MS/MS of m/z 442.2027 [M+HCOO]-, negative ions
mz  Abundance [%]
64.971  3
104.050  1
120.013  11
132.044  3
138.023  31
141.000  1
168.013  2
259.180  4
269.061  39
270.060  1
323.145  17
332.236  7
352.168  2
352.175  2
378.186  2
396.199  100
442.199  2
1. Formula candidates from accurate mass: C19H31N3O4S (+2.4 ppm), C14H32ClN7O2S (+4.6 ppm), C12H25F6N7O (+5.1 ppm), C12H28FN9O3S (+6.3 ppm); 63 CHNOPSFCl formulas within 10 ppm
2. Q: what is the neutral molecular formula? C19H31N3O4S
3. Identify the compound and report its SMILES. CCC1CCC(C)N(C(=O)NCc2ccccc2S(=O)(=O)N(C)CCO)C1
4. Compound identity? rac-(2R,5R)-5-ethyl-N-({2-[(2-hydroxyethyl)(methyl)sulfamoyl]phenyl}methyl)-2-methylpiperidine-1-carboxamide
5. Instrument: Bruker timsTOF Pro 2
6. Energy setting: stepped 20/40/60 eV
7. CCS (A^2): 201.9
